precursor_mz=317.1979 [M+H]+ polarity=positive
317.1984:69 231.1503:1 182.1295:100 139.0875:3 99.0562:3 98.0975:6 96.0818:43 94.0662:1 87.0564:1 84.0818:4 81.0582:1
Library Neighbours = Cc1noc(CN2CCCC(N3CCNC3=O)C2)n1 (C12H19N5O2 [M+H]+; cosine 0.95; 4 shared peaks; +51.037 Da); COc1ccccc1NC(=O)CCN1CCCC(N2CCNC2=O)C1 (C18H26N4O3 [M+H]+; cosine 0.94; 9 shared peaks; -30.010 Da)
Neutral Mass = 316.1899
Formula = C17H24N4O2
Diagnostic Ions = 84.0818 = tetrahydropyridinium (piperidine type)
Groups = amide; tertiary amine; urea; benzene ring; piperidine
Smiles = O=C(CCN1CCCC(N2CCNC2=O)C1)Nc1ccccc1
Name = 3-[3-(2-oxoimidazolidin-1-yl)piperidin-1-yl]-N-phenylpropanamide
Instrument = Bruker timsTOF Pro 2
Collision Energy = 20/40/60 eV combined
Ccs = 175.4
